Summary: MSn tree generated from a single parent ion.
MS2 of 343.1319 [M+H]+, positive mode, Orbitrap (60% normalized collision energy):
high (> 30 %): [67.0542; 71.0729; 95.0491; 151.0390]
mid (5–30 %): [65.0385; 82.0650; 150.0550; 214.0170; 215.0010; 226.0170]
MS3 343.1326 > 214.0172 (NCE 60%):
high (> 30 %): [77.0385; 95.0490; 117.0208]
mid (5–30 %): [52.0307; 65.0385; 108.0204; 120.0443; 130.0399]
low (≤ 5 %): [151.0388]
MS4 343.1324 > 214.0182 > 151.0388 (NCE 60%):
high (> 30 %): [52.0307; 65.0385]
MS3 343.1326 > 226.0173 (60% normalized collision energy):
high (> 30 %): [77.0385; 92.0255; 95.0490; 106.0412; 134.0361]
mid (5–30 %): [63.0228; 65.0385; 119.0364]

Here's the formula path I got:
C15H23N2O5S+ -(C7H15NO)-> C8H8NO4S+ -(HNOS)-> C8H7O3+
C15H23N2O5S+ -(C6H15NO)-> C9H8NO4S+
Q: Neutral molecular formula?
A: C15H22N2O5S
Q: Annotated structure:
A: COc1ccc(C(=O)O)c(S(=O)(=O)NCC2CC(N(C)C)C2)c1
